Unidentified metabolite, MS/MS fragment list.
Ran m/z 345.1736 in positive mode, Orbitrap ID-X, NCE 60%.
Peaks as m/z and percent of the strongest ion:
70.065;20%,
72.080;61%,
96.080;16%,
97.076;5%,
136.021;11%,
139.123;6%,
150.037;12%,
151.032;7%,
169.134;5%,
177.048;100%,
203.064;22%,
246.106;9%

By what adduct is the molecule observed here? [M+H]+
Which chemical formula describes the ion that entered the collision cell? C18H25N4OS+
Annotate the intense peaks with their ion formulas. 246.106 C13H16N3S+, 203.064 C11H11N2S+, 177.048 C9H9N2S+, 151.032 C7H7N2S+, 136.021 C7H6NS+, 96.080 C6H10N+, 72.080 C4H10N+, 70.065 C4H8N+
Determine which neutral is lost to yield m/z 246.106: C5H9NO
MolecularFormula: C18H24N4OS
Groups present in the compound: lactam, tertiary amine, benzene ring, piperazine, thiazole
Inferred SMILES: CC(C)N1CCC(N2CCN(c3nc4ccccc4s3)CC2)C1=O
Name: 3-[4-(1,3-benzothiazol-2-yl)piperazin-1-yl]-1-(propan-2-yl)pyrrolidin-2-one
